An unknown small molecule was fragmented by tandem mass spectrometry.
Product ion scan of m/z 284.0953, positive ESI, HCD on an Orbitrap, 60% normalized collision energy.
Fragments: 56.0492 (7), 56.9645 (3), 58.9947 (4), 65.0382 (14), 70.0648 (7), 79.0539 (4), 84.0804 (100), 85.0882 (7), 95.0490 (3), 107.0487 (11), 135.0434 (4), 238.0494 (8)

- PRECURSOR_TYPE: [M+H]+
- Suggest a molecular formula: C13H17NO4S
- 2D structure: Cc1ccc(C(=O)O)cc1S(=O)(=O)N1CCCCC1
